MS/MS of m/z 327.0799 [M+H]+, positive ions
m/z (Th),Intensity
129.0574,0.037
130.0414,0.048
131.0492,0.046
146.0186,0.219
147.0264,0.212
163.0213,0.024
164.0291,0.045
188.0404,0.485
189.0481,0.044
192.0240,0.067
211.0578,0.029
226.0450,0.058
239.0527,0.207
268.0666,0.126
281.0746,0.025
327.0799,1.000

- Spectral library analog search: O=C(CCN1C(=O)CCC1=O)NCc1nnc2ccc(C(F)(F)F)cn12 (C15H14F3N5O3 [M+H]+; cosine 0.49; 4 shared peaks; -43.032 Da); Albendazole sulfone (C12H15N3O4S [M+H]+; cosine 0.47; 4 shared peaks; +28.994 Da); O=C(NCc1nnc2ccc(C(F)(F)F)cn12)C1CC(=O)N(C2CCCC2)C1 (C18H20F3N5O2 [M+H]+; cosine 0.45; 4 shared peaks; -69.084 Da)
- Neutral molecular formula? C17H14N2O3S
- Assigned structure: Nc1nc(-c2ccc(Oc3ccccc3)cc2)c(CC(=O)O)s1
- Which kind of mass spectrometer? Orbitrap ID-X
- CE: stepped or merged NCE 20/45/60
